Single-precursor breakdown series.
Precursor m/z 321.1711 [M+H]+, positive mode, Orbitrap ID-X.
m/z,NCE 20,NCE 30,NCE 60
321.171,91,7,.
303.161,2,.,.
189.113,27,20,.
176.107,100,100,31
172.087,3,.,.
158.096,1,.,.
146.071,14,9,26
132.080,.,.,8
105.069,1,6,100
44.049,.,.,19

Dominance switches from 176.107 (C11H14NO+) to 105.069 (C8H9+) across the collision energy range.
{"fragments": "189.113 C10H13N4+, 176.107 C11H14NO+, 146.071 C8H8N3+, 105.069 C8H9+, 44.049 C2H6N+", "formula": "C19H20N4O", "smiles": "Cc1cccc(CC(=O)NCCn2ccc(-c3ccccn3)n2)c1"}
